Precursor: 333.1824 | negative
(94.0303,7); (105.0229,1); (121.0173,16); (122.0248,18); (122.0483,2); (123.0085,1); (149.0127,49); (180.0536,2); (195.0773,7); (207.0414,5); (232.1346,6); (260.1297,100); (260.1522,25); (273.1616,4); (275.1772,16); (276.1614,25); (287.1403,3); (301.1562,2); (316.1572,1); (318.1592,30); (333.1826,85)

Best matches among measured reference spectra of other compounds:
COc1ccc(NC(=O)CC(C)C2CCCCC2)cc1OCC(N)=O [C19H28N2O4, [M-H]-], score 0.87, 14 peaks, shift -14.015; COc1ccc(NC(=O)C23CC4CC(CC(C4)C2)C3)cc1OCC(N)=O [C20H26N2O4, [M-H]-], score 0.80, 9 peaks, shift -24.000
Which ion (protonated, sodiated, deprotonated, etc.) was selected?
[M-H]-
Which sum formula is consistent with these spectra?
C18H26N2O4
Main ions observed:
318.1592 C17H22N2O4-, 276.1614 C16H22NO3-, 260.1297 C15H18NO3-
Canonical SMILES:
C(C(=O)Nc1ccc(OC)c(OCC(N)=O)c1)C1CCCC(C)C1
MS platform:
Bruker timsTOF Pro 2
Collision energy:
stepped 20/40/60 eV
CCS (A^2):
189.5
